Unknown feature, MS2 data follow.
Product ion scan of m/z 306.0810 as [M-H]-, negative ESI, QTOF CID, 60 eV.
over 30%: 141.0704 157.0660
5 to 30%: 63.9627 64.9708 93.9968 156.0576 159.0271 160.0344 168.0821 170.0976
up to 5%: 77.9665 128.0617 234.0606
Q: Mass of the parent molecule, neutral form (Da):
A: 307.0878
Q: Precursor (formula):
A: C15H16NO4S-
Q: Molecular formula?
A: C15H17NO4S
Q: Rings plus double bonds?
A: 8
Q: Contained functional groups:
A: carboxylic acid; sulfonamide; benzene ring
Q: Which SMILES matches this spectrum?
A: Cc1ccc2cc(S(=O)(=O)N(C)C(C)C(=O)O)ccc2c1
